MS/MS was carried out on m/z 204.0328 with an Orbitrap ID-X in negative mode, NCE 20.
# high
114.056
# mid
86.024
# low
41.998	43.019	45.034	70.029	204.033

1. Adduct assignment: [M-H]-
2. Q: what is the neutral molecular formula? C7H11NO4S
3. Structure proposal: CCOC(=O)N1CSCC1C(=O)O
